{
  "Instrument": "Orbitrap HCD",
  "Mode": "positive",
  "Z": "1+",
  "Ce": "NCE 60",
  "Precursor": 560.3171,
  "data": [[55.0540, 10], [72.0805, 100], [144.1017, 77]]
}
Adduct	[M+H]+
Formula	C26H45N3O10
Precursor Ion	C26H46N3O10+
Diagnostic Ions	72.0805 = valine immonium
Rdbe	6
Class	Peptidomimetics / Depsipeptides
Groups	carboxylic acid, ester, amide, alcohol
Smiles	CC(O)C(=O)NC(C(=O)OC(C(=O)NC(C(=O)OC(C)C(=O)NC(C(=O)O)C(C)C)C(C)C)C(C)C)C(C)C
